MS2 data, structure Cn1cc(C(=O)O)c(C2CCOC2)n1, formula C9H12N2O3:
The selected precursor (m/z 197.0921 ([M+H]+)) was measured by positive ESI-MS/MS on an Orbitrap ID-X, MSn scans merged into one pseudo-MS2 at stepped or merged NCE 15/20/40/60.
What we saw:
-----
179.082 (100.0%) [C9H11N2O2+]
133.076 (65.7%) [C8H9N2+]
151.087 (40.1%) [C8H11N2O+]
65.038 (25.4%)
92.049 (23.5%) [C6H6N+]
95.060 (13.9%) [C5H7N2+]
123.055 (12.8%) [C6H7N2O+]
123.092 (11.7%) [C7H11N2+]
118.052 (9.0%) [C7H6N2+]
197.092 (8.8%) [C9H13N2O3+]
91.042 (5.5%) [C6H5N+]
106.065 (4.7%) [C7H8N+]
42.034 (4.5%)
83.060 (3.7%) [C4H7N2+]
80.049 (3.4%)
79.054 (3.0%)
86.003 (2.9%)
68.049 (2.8%)
95.049 (2.5%)
-----
